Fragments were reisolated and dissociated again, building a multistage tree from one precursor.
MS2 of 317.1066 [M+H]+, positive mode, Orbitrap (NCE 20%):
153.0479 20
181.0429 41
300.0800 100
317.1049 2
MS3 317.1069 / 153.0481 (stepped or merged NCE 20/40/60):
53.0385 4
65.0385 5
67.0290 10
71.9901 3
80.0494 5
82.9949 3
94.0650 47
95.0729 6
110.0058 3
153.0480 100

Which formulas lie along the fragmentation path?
C15H17N4O2S+, minus C8H8N2O2 gives C7H9N2S+
{"formula": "C15H16N4O2S", "smiles": "Cc1cc(C)nc(SCC(=O)Nc2oc(C)c(C)c2C#N)n1", "name": "N-(3-cyano-4,5-dimethyl-2-furyl)-2-[(4,6-dimethyl-2-pyrimidinyl)sulfanyl]acetamide"}
